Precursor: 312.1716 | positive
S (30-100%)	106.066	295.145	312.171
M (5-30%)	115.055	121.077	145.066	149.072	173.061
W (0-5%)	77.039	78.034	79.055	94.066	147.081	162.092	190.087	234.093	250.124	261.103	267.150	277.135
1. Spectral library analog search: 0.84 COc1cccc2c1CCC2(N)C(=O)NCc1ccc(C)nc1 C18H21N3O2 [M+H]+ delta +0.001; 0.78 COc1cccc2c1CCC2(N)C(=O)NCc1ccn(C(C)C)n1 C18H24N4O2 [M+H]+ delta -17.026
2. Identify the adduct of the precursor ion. [M+H]+
3. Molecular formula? C18H21N3O2
4. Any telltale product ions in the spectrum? 77.039 = phenyl
5. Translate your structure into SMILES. COc1cccc2c1CCC2(N)C(=O)NCc1cccnc1C
6. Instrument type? Bruker timsTOF Pro 2
7. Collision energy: 20/40/60 eV combined
8. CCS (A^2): 176.2
